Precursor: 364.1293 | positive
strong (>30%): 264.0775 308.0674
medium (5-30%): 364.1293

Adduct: [M+Na]+
Candidate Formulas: C17H24ClNO4 (+2.0 ppm), C15H23N3O4S (-2.5 ppm), C14H26F2NO2PS (+3.2 ppm); 27 CHNOPSFCl formulas within 5 ppm
Formula: C15H23N3O4S
Neutral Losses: C4H8 (butene) to 308.0674; C5H8O2 (a Boc group, as isobutene + CO2) to 264.0775
Smiles: CCOC(=O)c1csc(N2CCN(C(=O)OC(C)(C)C)CC2)n1
Instrument: Orbitrap ID-X
Collision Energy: merged NCE 20/30/60
